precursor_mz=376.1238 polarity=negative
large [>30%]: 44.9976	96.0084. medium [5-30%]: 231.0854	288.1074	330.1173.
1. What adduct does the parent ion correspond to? [M+HCOO]-
2. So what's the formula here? C13H16F3N5O2
3. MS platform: Orbitrap ID-X
4. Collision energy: NCE 20
